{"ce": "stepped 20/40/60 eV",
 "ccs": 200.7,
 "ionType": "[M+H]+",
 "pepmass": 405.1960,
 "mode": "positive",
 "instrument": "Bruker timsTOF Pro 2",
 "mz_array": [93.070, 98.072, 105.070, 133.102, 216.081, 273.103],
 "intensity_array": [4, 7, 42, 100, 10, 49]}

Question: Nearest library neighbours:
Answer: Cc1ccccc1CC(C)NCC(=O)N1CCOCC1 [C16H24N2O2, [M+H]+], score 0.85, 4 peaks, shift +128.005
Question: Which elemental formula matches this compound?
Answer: C20H28N4O3S
Question: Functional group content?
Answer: amide; sulfone; secondary amine; benzene ring; pyrazole
Question: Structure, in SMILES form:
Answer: Cc1cccc(C(C)(C)NCC(=O)Nc2cc(C)nn2C2CCS(=O)(=O)C2)c1
